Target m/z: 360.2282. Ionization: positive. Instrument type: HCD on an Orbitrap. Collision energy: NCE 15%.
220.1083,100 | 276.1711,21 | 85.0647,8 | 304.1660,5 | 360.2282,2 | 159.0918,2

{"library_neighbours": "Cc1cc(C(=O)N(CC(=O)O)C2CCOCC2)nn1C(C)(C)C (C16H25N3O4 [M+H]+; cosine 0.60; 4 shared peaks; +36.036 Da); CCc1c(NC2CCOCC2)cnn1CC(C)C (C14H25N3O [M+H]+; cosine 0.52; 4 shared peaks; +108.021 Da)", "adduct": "[M+H]+", "formula": "C20H29N3O3", "precursor_ion": "C20H30N3O3+", "fragments": "304.1660 C16H22N3O3+; 276.1711 C15H22N3O2+; 220.1083 C11H14N3O2+; 85.0647 C5H9O+", "neutral_losses": "C4H8 (butene) to 304.1660", "smiles": "CC(Cc1cccc2c1cnn2C1CCCCO1)NC(=O)OC(C)(C)C"}
